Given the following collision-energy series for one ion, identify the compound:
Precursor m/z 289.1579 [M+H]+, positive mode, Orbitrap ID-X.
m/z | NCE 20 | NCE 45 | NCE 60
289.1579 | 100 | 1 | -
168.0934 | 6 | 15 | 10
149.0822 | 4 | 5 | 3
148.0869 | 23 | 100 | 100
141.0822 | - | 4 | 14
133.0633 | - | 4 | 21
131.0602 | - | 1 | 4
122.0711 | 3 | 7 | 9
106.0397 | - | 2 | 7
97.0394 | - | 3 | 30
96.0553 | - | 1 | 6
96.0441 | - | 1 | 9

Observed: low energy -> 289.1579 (C14H18FN6+) base peak; high energy -> 148.0869 (C8H10N3+) base peak.
Suggest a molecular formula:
C14H17FN6
Structure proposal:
CCc1ncnc(N2CCN(c3ncccn3)CC2)c1F
Which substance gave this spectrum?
4-ethyl-5-fluoro-6-[4-(pyrimidin-2-yl)piperazin-1-yl]pyrimidine
